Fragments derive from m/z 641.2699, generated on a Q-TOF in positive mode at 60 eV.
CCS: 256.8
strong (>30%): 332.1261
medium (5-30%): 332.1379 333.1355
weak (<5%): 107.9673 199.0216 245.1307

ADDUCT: [2M+Na]+
FORMULA: C16H23NO3S
GROUPS: sulfonamide, benzene ring, morpholine
SMILES: CCc1cccc(S(=O)(=O)N2CCOC3CCCCC32)c1
